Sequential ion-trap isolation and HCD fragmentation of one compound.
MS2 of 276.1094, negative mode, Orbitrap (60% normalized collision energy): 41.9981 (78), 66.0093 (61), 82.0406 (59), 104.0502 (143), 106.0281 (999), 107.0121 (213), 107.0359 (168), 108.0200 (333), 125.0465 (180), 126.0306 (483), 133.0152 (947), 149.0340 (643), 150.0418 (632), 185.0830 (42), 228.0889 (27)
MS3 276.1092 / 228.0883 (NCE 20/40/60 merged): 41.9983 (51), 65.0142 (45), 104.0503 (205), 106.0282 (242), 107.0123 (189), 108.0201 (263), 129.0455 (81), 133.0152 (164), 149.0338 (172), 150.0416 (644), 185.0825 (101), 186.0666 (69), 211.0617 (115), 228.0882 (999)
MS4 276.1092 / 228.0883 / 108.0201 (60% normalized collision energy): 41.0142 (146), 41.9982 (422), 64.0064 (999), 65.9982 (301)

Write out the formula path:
C12H14N5O3-, minus CH4O2 gives C11H10N5O-
Which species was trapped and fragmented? [M-H]-. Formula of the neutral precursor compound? C12H15N5O3. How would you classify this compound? Nucleosides, nucleotides, and analogues / Nucleoside and nucleotide analogues. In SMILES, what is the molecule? C=C1C(CO)C(O)CC1n1cnc2c(=O)nc(N)[nH]c21. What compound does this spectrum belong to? Entecavir.
